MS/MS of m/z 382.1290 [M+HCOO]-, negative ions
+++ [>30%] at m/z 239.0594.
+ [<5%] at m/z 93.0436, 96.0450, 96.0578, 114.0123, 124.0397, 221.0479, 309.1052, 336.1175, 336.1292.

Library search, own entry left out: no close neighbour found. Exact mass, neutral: 337.1306. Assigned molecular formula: C15H20ClN5O2. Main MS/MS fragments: 239.0594 C11H12ClN2O2-, 96.0450 C5H6NO-. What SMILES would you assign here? C1CCC(O)(Cc2nncn2C)CN1C(=O)c1cc(Cl)cn1C. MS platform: Bruker timsTOF Pro 2. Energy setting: 20/40/60 eV combined. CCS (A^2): 183.0.
